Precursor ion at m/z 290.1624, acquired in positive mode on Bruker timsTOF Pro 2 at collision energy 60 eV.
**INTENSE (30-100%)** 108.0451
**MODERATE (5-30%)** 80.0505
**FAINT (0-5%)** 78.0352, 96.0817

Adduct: [M+H]+
Formula: C14H19N5O2
Smiles: Cn1cccc1C(=O)N1CCCC(O)(Cn2ccnn2)C1
